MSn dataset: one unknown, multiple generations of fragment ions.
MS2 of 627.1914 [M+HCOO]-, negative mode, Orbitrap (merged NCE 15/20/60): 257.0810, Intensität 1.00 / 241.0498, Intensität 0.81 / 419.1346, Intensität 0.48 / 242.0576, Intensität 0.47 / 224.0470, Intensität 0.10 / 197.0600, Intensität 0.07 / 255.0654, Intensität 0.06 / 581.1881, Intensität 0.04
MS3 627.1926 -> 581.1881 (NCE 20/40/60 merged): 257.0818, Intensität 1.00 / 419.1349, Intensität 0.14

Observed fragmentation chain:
C28H35O16- -(CH2O2)-> C27H33O14-
formula	C27H34O14
class	Phenylpropanoids and polyketides > Stilbenes
smiles	COc1cc(C=Cc2cc(O)cc(OC3OC(CO)C(O)C(O)C3O)c2)ccc1OC1OC(CO)C(O)C(O)C1O
name	Gnetifolin K
